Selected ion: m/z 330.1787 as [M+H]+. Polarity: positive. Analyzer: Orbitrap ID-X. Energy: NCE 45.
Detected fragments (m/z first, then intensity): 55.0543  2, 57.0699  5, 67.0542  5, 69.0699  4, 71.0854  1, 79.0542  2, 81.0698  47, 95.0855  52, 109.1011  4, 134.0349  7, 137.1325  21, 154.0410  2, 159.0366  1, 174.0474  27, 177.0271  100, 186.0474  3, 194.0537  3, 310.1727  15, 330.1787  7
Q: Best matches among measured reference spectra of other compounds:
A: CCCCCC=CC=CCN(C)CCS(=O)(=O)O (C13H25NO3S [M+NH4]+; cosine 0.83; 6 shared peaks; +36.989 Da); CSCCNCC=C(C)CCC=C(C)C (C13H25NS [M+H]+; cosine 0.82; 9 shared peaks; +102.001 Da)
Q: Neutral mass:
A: 329.1715
Q: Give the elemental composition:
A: C16H22F3N3O
Q: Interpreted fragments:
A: 177.0271 C6H4F3N2O+; 174.0474 C6H6F2N3O+; 137.1325 C10H17+; 95.0855 C7H11+; 81.0698 C6H9+
Q: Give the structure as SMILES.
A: Cn1ncc(C(=O)N2CC3(C)CC2CC(C)(C)C3)c1C(F)(F)F
